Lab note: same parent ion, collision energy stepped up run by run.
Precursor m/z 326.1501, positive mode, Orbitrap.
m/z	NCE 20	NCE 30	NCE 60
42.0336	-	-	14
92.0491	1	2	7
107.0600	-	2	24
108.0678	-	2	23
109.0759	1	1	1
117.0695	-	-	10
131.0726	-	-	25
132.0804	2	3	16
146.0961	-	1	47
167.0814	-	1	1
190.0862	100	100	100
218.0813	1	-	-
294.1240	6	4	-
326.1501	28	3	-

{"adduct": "[M+H]+", "formula": "C18H19N3O3", "smiles": "c1ccc2c(c1)CCN(C(=O)OC)C2C(=O)NCc1ccncc1"}
